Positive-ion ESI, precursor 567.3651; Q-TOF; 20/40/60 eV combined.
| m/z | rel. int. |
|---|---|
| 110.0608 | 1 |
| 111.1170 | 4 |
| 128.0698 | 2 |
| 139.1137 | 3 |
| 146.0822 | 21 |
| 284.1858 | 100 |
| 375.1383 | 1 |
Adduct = [2M+H]+
Formula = C15H25NO4
Fragments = 284.1858 C15H26NO4+, 146.0822 C6H12NO3+, 111.1170 C8H15+
Groups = carboxylic acid; amide; alcohol; piperidine
Smiles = O=C(CC1CCCCCC1)N1CCC(O)(C(=O)O)CC1
Name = 1-(2-cycloheptylacetyl)-4-hydroxypiperidine-4-carboxylic acid
